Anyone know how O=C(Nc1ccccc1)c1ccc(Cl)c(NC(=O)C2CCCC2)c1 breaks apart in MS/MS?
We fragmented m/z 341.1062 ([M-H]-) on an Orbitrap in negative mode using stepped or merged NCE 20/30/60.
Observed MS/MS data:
90.0342 ... 2
188.0288 ... 2
245.0477 ... 9 = C13H10ClN2O-
341.1059 ... 100 = C19H18ClN2O2-
